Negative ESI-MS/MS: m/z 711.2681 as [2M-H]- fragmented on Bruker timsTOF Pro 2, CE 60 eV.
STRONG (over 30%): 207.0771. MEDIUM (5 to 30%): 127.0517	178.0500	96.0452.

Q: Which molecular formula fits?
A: C19H20N2O5
Q: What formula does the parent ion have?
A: C38H39N4O10-
Q: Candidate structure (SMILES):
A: O=C(O)c1ccc(CNC(=O)C2CC(=O)N(CCc3ccccc3)C2)o1
Q: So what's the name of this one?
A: 5-({[5-oxo-1-(2-phenylethyl)pyrrolidin-3-yl]formamido}methyl)furan-2-carboxylic acid
